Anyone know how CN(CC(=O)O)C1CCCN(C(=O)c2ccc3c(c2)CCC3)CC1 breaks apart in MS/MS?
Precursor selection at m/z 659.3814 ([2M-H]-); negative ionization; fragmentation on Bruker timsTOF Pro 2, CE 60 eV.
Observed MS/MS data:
329.1879|1000 <C19H25N2O3->
285.1981|429 <C18H25N2O->
242.1578|45
